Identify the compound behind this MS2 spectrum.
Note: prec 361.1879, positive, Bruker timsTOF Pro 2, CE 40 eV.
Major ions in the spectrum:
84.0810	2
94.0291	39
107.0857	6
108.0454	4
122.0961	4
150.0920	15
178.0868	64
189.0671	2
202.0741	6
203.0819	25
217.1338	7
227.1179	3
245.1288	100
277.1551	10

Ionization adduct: [M+H]+
m/z 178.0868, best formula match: C10H12NO2+
Deduce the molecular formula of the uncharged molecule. C18H24N4O4
What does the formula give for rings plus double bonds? 9
What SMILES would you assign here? COC1CC(c2nnc(C)o2)N(C(=O)c2cc(O)nc(CC(C)C)c2)C1
